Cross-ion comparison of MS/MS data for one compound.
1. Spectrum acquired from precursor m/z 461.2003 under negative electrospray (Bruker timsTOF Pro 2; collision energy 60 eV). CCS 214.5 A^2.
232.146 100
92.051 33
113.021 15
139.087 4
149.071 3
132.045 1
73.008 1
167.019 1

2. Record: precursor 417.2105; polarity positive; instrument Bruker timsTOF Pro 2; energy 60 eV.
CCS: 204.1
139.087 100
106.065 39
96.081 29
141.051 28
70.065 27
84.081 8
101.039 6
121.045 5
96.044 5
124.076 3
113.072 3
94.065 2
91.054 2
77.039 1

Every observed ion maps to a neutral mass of 416.2021 from 461.2003 as [M+HCOO]-, 416.2032 from 417.2105 as [M+H]+.
- Neutral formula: C22H26F2N4O2
- Interpreted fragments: from the [M+H]+ precursor, 141.051 C8H7F2+, 139.087 C7H11N2O+, 106.065 C7H8N+, 96.081 C6H10N+, 70.065 C4H8N+
- Name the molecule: 2-[4-({[1-(3,4-difluorophenyl)ethyl]carbamoyl}amino)piperidin-1-yl]-N-phenylacetamide
- Structure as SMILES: CC(NC(=O)NC1CCN(CC(=O)Nc2ccccc2)CC1)c1ccc(F)c(F)c1
